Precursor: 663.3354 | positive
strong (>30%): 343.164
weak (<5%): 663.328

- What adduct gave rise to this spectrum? [2M+Na]+
- Which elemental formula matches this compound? C17H24N2O4
- Give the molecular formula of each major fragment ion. 343.164 C17H24N2NaO4+
- Instrument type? Bruker timsTOF Pro 2
- CE: 20 eV
- Collision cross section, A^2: 253.2
